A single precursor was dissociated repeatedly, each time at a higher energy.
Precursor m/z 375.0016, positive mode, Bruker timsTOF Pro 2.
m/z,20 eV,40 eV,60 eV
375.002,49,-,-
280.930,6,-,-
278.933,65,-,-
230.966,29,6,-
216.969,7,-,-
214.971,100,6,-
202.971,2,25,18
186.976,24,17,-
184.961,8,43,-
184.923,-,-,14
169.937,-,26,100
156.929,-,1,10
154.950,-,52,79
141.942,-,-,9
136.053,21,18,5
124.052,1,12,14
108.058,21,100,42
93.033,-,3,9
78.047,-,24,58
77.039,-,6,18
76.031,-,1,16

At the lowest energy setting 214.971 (C8H8BrO2+) is the base peak; at the highest, 169.937 (C6H3BrO+) is.
1. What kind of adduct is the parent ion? [M+H]+
2. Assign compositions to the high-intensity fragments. 278.933 C8H8BrO4S+; 214.971 C8H8BrO2+; 202.971 C7H8BrO2+; 186.976 C7H8BrO+; 184.961 C7H6BrO+; 169.937 C6H3BrO+; 154.950 C6H4Br+; 136.053 C8H8O2+
3. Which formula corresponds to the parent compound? C13H15BrN2O4S
4. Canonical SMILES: n1(S(=O)(=O)c2cc(OC)c(Br)cc2OC)nc(C)cc1C
